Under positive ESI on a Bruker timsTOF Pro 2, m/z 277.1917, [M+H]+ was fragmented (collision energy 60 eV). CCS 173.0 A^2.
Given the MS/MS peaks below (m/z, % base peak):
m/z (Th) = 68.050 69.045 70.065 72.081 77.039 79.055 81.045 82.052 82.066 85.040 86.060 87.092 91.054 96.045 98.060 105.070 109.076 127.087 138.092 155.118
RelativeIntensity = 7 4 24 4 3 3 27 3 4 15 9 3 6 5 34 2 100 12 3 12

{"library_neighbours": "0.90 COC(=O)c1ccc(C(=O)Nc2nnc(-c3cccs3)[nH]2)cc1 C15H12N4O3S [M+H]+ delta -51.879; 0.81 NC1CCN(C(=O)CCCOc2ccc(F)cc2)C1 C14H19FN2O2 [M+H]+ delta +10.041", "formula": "C16H24N2O2", "fragments": "109.076 C6H9N2+, 98.060 C5H8NO+, 81.045 C4H5N2+", "smiles": "NC1CCN(C(=O)CCCOc2ccc(C)c(C)c2)C1"}
